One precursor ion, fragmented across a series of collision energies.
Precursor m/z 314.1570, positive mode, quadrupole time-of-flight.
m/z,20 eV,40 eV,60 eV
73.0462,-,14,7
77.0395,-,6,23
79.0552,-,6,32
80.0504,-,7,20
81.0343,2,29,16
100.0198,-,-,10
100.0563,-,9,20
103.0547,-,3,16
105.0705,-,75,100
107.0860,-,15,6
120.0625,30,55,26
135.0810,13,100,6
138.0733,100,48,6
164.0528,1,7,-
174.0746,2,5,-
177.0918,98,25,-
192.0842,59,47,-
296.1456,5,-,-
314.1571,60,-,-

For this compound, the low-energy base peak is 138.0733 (C5H10F2NO+) and the high-energy base peak is 105.0705 (C5H10FO+).
Q: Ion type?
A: [M+H]+
Q: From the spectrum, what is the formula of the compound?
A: C16H21F2NO3
Q: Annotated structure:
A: Cc1cccc(OCCC(=O)N2CC(F)(F)CC2CO)c1C
